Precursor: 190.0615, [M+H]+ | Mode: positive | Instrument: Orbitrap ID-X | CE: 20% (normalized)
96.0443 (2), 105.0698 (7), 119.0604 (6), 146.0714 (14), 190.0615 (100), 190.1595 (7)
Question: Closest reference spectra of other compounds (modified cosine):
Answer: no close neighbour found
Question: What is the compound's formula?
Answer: C9H7N3O2
Question: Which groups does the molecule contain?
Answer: carboxylic acid; pyridine; pyrazole
Question: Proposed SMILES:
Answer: O=C(O)c1ccn(-c2ccncc2)n1
